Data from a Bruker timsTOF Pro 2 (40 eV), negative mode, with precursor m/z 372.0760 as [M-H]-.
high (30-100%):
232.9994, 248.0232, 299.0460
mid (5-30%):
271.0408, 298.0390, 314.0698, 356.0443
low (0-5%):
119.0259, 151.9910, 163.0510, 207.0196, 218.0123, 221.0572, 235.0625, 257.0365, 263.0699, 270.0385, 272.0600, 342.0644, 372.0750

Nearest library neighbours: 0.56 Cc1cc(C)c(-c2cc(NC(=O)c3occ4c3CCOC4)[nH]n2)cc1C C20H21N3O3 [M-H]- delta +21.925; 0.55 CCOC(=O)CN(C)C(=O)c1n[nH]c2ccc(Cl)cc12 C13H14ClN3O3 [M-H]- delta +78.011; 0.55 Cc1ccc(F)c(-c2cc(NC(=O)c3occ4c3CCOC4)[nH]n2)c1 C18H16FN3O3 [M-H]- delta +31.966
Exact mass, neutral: 373.0829
Which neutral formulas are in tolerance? C18H16ClN3O4 (+0.9 ppm), C11H13ClF5N7 (-2.2 ppm), C10H16F5NO8 (+9.8 ppm); 141 CHNOPSFCl formulas within 10 ppm
What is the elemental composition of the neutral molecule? C18H16ClN3O4
Putative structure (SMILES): COc1ccc(Cl)cc1-c1cc(NC(=O)c2occ3c2CCOC3)[nH]n1
